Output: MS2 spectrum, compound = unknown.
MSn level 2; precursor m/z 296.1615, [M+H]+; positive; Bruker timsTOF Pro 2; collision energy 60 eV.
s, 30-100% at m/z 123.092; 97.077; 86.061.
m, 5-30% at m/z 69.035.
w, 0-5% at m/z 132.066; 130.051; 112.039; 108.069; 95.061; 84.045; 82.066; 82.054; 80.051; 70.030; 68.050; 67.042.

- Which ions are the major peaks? 123.092 C7H11N2+, 97.077 C5H9N2+, 86.061 C4H8NO+
- Proposed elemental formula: C14H21N3O4
- What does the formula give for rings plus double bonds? 6
- Structural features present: carboxylic acid, amide, morpholine, pyrazole
- Connectivity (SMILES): Cc1cc(C)n(C(C)CC(=O)N2CCOC(C(=O)O)C2)n1
